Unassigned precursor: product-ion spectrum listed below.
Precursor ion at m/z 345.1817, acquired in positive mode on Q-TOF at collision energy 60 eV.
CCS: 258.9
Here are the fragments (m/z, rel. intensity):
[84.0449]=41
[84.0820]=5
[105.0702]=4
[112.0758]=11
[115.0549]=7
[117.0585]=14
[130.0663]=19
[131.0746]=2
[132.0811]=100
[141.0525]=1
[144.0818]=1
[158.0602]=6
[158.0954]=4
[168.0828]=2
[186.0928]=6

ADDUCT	[M+H]+
NEUTRAL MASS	344.1736
FORMULA	C19H24N2O4
SMILES	CCOC(=O)C1CCN(C(=O)C2CC(=O)N(CC)C2)c2ccccc21
NAME	ethyl 1-(1-ethyl-5-oxopyrrolidine-3-carbonyl)-1,2,3,4-tetrahydroquinoline-4-carboxylate
